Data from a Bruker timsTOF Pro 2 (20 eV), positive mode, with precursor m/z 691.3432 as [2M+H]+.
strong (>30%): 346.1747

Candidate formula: C18H23N3O4. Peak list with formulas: 346.1747 C18H24N3O4+.
